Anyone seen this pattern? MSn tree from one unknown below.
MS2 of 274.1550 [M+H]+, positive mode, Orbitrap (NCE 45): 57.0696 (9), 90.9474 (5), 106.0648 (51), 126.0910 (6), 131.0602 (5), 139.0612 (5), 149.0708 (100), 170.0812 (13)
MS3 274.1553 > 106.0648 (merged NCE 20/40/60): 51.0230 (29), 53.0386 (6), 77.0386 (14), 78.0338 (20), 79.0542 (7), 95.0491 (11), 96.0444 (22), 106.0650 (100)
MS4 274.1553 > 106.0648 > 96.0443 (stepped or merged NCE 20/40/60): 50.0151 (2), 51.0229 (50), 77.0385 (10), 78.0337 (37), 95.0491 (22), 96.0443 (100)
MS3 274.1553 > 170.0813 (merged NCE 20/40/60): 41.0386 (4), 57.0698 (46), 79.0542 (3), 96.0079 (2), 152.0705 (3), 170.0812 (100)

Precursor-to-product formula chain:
C15H20N3O2+ -(C8H12N2O2)-> C7H8N+
Elemental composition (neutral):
C15H19N3O2
SMILES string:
CCc1cccnc1NC(=O)c1cc(C(C)(C)C)on1
